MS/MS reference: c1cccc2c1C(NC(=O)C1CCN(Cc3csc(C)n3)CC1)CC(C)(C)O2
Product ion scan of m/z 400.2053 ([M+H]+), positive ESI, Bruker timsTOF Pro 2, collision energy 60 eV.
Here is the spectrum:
# Abundant [> 30 %]
161.097 [C11H13O+]; 112.022 [C5H6NS+]; 91.055 [C7H7+]; 107.050 [C7H7O+]; 119.050 [C8H7O+]; 146.073; 133.065 [C9H9O+]; 105.070 [C8H9+]
# Less abundant [5–30 %]
70.996; 132.058; 133.102 [C10H13+]; 128.063 [C10H8+]; 121.065 [C8H9O+]; 131.050 [C9H7O+]; 145.065 [C10H9O+]; 77.039 [C6H5+]
